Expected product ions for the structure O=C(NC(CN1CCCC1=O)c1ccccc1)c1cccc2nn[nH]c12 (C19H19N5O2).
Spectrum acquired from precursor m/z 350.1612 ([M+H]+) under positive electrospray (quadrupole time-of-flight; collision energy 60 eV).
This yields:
tall [over 30%]: m/z 69.034 [C4H5O+], 91.055 [C7H7+], 103.055 [C8H7+], 105.071 [C8H9+], 120.082 [C8H10N+], 130.066 [C9H8N+], 132.081 [C9H10N+], 160.113 [C11H14N+], 170.097 [C12H12N+], 188.108 [C12H14NO+]
medium [5 to 30%]: m/z 90.035 [C6H4N+], 115.055 [C9H7+], 117.058 [C8H7N+], 128.063 [C10H8+], 144.081 [C10H10N+], 146.036 [C7H4N3O+]
